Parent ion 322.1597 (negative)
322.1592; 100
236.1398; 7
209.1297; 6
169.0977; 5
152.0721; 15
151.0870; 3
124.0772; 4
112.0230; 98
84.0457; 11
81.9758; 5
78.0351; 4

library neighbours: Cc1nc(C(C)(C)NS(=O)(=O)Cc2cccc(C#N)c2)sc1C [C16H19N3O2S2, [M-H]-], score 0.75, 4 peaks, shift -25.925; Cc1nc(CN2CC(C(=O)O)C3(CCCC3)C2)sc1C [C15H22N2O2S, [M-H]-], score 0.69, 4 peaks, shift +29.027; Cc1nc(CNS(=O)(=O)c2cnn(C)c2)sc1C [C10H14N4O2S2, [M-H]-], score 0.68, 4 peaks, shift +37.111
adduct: [M-H]-
formula: C16H25N3O2S
precursor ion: C16H24N3O2S-
fragments: 152.0721 C8H10NO2-, 112.0230 C5H6NS-, 84.0457 C4H6NO-
smiles: Cc1nc(C(C)(C)NC(=O)CCCNC(=O)C2CC2)sc1C
instrument: Bruker timsTOF Pro 2
collision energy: stepped 20/40/60 eV
ccs: 186.8
